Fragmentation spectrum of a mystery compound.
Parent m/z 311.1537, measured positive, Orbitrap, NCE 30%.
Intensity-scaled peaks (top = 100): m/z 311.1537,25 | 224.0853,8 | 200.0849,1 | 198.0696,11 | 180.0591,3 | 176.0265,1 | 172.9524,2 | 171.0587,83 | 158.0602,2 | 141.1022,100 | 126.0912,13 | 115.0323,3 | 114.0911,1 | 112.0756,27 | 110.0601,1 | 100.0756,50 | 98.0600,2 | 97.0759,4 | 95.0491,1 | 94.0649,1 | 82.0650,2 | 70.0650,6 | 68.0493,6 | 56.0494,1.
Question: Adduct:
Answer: [M+H]+
Question: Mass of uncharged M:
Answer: 310.1463
Question: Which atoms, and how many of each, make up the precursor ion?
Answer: C14H23N4O2S+
Question: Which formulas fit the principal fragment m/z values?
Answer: 171.0587 C7H11N2OS+, 141.1022 C7H13N2O+, 100.0756 C5H10NO+
Question: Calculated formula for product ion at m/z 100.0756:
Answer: C5H10NO+
Question: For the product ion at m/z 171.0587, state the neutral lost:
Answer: C7H12N2O
Question: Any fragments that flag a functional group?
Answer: 100.0756 = methylene-morpholinium
Question: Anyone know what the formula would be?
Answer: C14H22N4O2S
Question: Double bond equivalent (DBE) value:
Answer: 6
Question: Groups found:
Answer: tertiary amine; morpholine
Question: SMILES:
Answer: C1CC(c2nsc(N3CC(N4CCOCC4)C3)n2)CCO1
